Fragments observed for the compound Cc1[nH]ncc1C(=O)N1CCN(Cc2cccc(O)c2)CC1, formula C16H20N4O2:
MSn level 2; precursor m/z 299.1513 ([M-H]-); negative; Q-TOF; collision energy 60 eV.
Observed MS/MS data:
- big peaks [over 30%]: 80.0386 [C4H4N2-], 106.0419 [C5H4N3-], 108.0332 [C5H4N2O-]
- mid-size peaks [5 to 30%]: 81.0462 [C4H5N2-], 107.0513 [C7H7O-], 118.0290 [C7H4NO-], 136.0511 [C6H6N3O-], 148.0499, 150.0665 [C7H8N3O-], 164.0826 [C8H10N3O-], 177.0772 [C8H9N4O-], 191.0987, 191.1200 [C11H15N2O-], 193.1091 [C9H13N4O-]
- small peaks [up to 5%]: 65.0145 [C3HN2-], 65.9991, 107.0616 [C6H7N2-], 134.0359 [C6H4N3O-], 134.0608 [C8H8NO-], 162.0687 [C8H8N3O-]
